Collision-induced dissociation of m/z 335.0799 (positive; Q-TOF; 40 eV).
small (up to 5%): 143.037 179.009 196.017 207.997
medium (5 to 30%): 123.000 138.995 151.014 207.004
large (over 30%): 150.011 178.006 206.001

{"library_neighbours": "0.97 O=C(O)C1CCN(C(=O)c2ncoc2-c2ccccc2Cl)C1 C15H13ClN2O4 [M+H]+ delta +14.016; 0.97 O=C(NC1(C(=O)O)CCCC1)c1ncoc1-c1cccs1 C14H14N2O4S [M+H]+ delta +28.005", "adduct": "[M+H]+", "neutral_mass": "334.0720", "formula": "C16H15ClN2O4", "precursor_ion": "C16H16ClN2O4+", "fragments": "206.001 C10H5ClNO2+; 178.006 C9H5ClNO+; 150.011 C8H5ClN+", "smiles": "C(=O)(O)C1(C)CCN(C(=O)c2ncoc2-c2ccccc2Cl)C1"}
